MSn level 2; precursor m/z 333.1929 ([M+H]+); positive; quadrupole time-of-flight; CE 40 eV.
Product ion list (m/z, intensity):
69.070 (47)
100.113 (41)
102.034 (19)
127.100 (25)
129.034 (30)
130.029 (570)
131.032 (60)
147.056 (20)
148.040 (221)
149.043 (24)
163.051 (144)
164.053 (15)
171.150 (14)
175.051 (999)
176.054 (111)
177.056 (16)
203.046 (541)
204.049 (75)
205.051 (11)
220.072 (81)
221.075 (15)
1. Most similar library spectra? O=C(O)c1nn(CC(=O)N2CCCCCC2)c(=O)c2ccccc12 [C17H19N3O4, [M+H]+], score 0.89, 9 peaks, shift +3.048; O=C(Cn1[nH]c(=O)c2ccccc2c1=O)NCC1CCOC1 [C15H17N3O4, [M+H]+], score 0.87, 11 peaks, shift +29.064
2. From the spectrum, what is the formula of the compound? C17H24N4O3
3. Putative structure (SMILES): CC(C)C(CNC(=O)Cn1[nH]c(=O)c2ccccc2c1=O)N(C)C
